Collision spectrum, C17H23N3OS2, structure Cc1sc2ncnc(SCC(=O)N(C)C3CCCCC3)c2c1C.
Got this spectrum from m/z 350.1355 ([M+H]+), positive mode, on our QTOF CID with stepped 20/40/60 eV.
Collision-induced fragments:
{237.0164 (100%) (C10H9N2OS2+); 163.0333 (56%) (C8H7N2S+); 209.0210 (52%) (C9H9N2S2+); 239.0121 (10%); 211.0174 (5%); 168.9918 (5%); 136.0222 (4%); 165.0323 (4%)}
Collision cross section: 185.2
